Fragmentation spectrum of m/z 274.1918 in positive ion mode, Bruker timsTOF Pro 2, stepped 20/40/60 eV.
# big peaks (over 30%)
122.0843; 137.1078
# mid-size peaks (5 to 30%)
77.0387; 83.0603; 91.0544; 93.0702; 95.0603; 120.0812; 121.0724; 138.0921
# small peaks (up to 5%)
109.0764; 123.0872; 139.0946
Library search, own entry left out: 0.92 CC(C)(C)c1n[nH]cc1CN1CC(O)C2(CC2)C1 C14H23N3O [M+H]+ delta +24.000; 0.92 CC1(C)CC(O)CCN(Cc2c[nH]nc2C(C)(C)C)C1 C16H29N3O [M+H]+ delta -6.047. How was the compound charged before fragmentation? [M+H]+. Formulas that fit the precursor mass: C16H23N3O (+1.5 ppm), C14H28NO2P (-4.5 ppm), C15H28ClNO (-5.2 ppm), C11H23F4N3 (+6.3 ppm), C9H20FN9 (+7.2 ppm); 6 CHNOPSFCl formulas within 10 ppm. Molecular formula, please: C16H23N3O. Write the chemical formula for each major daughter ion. 138.0921 C8H12NO+; 137.1078 C8H13N2+; 122.0843 C7H10N2+; 120.0812 C8H10N+; 95.0603 C5H7N2+; 93.0702 C7H9+; 91.0544 C7H7+; 77.0387 C6H5+. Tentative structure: N(Cc1ccccc1CO)Cc1c[nH]nc1C(C)(C)C.
